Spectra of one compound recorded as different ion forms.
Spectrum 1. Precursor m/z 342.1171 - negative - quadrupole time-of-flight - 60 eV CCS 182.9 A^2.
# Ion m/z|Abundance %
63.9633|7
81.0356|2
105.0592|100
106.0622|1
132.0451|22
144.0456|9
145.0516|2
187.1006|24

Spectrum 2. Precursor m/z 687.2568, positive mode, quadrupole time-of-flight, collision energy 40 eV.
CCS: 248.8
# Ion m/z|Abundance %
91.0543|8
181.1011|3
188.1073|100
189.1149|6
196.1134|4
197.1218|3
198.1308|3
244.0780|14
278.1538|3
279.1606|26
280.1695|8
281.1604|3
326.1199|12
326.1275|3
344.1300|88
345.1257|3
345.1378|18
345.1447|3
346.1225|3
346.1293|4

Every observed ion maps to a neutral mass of 343.1244 from 342.1171 as [M-H]-, 343.1248 from 687.2568 as [2M+H]+.
Formula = C19H21NO3S
Fragments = from the [M-H]- precursor, 187.1006 C12H13NO-; 144.0456 C9H6NO-; 132.0451 C8H6NO-; 105.0592 C7H7N-; 63.9633 O2S-
Name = 2-methyl-N-[3-(phenylmethanesulfonylmethyl)phenyl]cyclopropane-1-carboxamide
Smiles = CC1CC1C(=O)Nc1cccc(CS(=O)(=O)Cc2ccccc2)c1
